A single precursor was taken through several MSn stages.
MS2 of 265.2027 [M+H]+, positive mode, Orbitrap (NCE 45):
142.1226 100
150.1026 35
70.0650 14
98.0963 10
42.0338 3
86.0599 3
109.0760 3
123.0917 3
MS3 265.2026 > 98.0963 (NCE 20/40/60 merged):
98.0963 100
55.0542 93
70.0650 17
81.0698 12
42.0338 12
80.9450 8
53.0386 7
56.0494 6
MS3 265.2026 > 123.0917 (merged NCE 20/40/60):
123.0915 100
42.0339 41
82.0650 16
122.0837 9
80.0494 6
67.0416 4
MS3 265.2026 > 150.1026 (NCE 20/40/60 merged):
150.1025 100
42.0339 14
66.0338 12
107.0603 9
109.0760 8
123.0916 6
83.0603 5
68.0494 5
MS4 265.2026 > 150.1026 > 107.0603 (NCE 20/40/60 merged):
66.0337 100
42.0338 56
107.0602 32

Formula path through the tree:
C14H25N4O+ -(C8H13N3O)-> C6H12N+
C14H25N4O+ -(C7H14N2O)-> C7H11N2+
C14H25N4O+ -(C6H13NO)-> C8H12N3+ -(C2H5N)-> C6H7N2+
1. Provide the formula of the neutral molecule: C14H24N4O
2. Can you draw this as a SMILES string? Cc1cc(NCCN2CCOC(C)(C)C2)nc(C)n1
